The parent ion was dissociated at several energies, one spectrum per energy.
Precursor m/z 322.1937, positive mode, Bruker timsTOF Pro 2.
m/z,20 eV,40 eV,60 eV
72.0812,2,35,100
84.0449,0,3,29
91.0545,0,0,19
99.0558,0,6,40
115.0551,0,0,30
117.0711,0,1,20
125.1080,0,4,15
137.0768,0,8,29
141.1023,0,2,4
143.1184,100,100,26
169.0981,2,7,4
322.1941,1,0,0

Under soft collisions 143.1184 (C7H15N2O+) leads; under hard collisions 72.0812 (C4H10N+) leads.
Adduct	[M+H]+
Formula	C17H24FN3O2
Smiles	Cc1cc(F)ccc1CCNC(=O)NC1CCN(C(C)C)C1=O
